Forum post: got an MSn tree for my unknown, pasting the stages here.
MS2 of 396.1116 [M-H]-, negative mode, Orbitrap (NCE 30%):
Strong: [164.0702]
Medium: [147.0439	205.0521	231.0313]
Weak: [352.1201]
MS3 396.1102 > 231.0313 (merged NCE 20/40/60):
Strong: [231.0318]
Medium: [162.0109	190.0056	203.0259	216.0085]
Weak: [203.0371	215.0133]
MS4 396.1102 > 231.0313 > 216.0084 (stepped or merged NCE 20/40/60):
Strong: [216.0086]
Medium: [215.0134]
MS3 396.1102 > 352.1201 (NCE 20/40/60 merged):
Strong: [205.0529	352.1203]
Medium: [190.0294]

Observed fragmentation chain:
C21H19ClN3O3- -(C9H11NO2)-> C12H8ClN2O- -(CH3)-> C11H5ClN2O-
C21H19ClN3O3- -(CO2)-> C20H19ClN3O-
FORMULA	C21H20ClN3O3
SMILES	Cc1[nH]nc(-c2ccc(Cl)cc2)c1CC(=O)NC(Cc1ccccc1)C(=O)O
